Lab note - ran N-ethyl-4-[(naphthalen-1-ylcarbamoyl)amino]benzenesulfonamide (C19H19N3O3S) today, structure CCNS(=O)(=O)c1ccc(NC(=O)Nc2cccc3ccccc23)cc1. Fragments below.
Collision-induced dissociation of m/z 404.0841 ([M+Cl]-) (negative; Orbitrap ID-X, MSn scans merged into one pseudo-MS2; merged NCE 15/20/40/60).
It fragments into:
over 30%: 91.0427 92.0505 107.0047 107.0377 199.0544 225.0337. 5 to 30%: 63.9623 155.0045.
